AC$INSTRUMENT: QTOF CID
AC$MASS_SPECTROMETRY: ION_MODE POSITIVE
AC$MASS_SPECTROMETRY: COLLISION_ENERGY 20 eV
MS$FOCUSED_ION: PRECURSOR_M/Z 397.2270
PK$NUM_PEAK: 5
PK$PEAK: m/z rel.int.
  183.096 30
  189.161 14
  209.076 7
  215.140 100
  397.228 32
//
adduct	[M+H]+
neutral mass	396.2195
precursor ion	C19H33N4O3S+
fragments	215.140 C10H19N2O3+, 209.076 C10H13N2OS+, 189.161 C9H21N2O2+, 183.096 C9H15N2S+
formula	C19H32N4O3S
smiles	COCC(O)CN1CCC(NC(=O)Nc2nc3c(s2)CCCCCC3)CC1
